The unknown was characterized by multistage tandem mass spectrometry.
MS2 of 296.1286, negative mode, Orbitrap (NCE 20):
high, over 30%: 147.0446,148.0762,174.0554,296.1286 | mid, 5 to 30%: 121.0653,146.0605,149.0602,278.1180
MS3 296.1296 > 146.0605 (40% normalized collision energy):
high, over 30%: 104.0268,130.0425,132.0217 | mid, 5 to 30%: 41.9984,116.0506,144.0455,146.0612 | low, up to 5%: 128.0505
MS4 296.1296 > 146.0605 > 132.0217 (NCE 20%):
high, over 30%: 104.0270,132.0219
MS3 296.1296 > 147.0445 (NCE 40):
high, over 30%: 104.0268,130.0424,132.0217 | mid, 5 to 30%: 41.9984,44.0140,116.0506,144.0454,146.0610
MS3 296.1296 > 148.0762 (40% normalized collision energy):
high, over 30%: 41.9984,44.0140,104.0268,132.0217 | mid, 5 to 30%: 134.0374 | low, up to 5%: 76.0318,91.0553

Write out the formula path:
C18H18NO3- -(C9H10O2)-> C9H8NO-
C18H18NO3- -(C9H11NO)-> C9H7O2-
C18H18NO3- -(C9H8O2)-> C9H10NO-
1. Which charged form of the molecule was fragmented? [M-H]-
2. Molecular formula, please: C18H19NO3
3. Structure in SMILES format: c1cc(CC(=O)NC2c3ccccc3CC2O)cc(OC)c1
